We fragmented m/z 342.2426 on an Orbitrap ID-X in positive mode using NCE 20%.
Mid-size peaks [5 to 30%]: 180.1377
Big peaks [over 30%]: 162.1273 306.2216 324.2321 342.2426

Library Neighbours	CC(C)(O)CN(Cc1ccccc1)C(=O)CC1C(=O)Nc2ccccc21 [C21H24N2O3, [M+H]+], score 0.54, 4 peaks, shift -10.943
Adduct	[M+H]+
Formula	C22H31NO2
Fragments	324.2321 C22H30NO+; 306.2216 C22H28N+; 180.1377 C11H18NO+; 162.1273 C11H16N+
Smiles	CCCC(NC(CCC)C(O)c1ccccc1)C(O)c1ccccc1
